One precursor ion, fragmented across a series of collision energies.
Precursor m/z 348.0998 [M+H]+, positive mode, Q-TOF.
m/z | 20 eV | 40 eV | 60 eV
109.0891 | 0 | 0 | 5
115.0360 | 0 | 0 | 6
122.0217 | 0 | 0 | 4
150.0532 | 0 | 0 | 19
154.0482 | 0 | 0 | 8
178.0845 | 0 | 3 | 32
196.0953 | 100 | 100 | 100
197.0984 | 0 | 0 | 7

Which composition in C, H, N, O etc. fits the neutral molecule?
C14H16F3N3O2S
Predicted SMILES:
o1nc(-c2cccs2)nc1C(C)N1CCCC(O)(C(F)(F)F)C1
